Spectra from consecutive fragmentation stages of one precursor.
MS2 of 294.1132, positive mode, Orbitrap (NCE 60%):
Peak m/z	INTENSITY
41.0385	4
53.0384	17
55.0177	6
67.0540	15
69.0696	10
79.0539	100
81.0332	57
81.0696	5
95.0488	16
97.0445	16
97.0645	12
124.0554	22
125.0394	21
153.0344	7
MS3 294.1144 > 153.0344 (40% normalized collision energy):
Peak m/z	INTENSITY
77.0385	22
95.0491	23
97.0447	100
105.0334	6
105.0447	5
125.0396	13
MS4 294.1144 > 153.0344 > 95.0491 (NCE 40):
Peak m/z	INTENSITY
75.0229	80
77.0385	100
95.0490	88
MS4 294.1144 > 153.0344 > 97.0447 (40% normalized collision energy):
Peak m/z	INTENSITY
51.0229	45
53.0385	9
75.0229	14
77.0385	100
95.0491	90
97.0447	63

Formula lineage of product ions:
C15H17FNO4+ -(C7H11NO2)-> C8H6FO2+ -(C2O2)-> C6H6F+
Q: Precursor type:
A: [M+H]+
Q: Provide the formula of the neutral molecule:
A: C15H16FNO4
Q: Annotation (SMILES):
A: O=C(O)C(NC(=O)C1CC2CCC1O2)c1ccccc1F
